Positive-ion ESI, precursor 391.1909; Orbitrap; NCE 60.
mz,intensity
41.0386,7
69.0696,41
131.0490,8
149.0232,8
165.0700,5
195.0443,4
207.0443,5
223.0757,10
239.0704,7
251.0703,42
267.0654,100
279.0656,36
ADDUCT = [M+H]+
CANDIDATE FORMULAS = C14H31FN2O7S (+0.1 ppm), C25H26O4 (+1.3 ppm), C23H28F2OS (+1.9 ppm), C12H29Cl2FN8O (+2.8 ppm); 47 CHNOPSFCl formulas within 5 ppm
FORMULA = C25H26O4
DIAGNOSTIC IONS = 69.0696 = prenyl cation
RDBE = 13
SMILES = CC(C)=CCc1cc(-c2coc3c(CC=C(C)C)c(O)ccc3c2=O)ccc1O
NAME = Erysubin f
